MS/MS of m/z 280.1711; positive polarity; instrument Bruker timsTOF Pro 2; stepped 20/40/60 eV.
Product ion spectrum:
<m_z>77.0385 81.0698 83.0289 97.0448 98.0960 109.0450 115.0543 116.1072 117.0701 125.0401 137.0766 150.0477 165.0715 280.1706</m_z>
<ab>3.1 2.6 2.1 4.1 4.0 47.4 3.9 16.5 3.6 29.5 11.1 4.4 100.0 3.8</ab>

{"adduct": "[M+H]+", "formula": "C16H22FNO2", "smiles": "OC1CCCC1CNC1CCCOc2cc(F)ccc21"}
